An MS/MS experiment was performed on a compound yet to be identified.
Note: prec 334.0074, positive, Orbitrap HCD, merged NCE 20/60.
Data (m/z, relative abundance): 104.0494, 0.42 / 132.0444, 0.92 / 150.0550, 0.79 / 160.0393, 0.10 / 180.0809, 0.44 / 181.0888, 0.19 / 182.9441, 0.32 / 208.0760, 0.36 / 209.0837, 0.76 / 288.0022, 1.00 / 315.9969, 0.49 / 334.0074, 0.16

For [M+H]+ the neutral molecule weighs 334.0074 - 1.0073 = 333.0001.
Allowing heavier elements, C15H12BrNO3 fits at +0.2 ppm (RDBE 10).
Which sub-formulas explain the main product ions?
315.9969 C15H11BrNO2+, loss of water (H2O)
288.0022 C14H11BrNO+, loss of formic acid (or H2O + CO) (CH2O2)
209.0837 C14H11NO+, loss of CH2BrO2
150.0550 C8H8NO2+, loss of C7H5BrO
132.0444 C8H6NO+, loss of C7H7BrO2
Substructure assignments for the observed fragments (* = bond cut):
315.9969 *C(=O)Cc1cccc(C(=O)c2ccc(Br)cc2)c1N
288.0022 *Cc1cccc(C(=O)c2ccc(Br)cc2)c1N
209.0837 *Cc1cccc(C(=O)c2ccc(*)cc2)c1N
150.0550 *c1cccc(CC(=O)O)c1N
Q: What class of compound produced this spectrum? Benzenoids > Benzene and substituted derivatives > Benzophenones
Verdict: Bromfenac, formula C15H12BrNO3, SMILES c1(C(=O)c2cccc(CC(=O)O)c2N)ccc(Br)cc1.
